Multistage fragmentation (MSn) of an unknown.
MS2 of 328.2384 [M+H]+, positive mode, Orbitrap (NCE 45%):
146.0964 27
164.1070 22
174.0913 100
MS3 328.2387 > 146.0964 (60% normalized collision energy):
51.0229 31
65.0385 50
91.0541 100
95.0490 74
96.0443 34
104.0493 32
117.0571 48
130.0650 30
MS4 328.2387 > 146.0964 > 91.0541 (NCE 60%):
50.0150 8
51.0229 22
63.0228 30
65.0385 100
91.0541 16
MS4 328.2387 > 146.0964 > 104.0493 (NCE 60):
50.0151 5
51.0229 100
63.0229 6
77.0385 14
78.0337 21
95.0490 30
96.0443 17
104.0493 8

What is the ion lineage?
C20H30N3O+ -(C10H18N2O)-> C10H12N+ -(C3H5N)-> C7H7+
C20H30N3O+ -(C10H18N2O)-> C10H12N+ -(C3H6)-> C7H6N+
Formula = C20H29N3O
Smiles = C1CNCC1C1CCCN(C(=O)c2cccc(N3CCCC3)c2)C1
